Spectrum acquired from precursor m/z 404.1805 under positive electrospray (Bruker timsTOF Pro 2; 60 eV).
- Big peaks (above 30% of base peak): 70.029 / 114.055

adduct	[M+NH4]+
candidate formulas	C20H22N2O6 (-2.9 ppm), C12H23FN4O9 (+4.6 ppm), C15H25F3N2O4S (-5.3 ppm); 121 CHNOPSFCl formulas within 10 ppm
formula	C20H22N2O6
precursor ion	C20H26N3O6+
smiles	O=C(Oc1cccc2c(OC(=O)N3CCOCC3)cccc12)N1CCOCC1
